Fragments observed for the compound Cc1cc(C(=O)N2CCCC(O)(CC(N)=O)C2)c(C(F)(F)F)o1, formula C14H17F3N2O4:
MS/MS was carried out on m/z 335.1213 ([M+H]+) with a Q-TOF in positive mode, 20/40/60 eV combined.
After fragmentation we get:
99.024 5
101.020 22 C5H3F2+
121.026 15 C5H4F3+
127.019 6
149.021 21 C6H4F3O+
177.016 100 C7H4F3O2+
232.077 4
257.092 6
260.072 6
272.089 10 C13H13F3NO2+
277.098 5 C14H14FN2O3+
297.105 27 C14H15F2N2O3+
300.085 34 C14H13F3NO3+
317.111 14 C14H16F3N2O3+
335.122 12 C14H18F3N2O4+
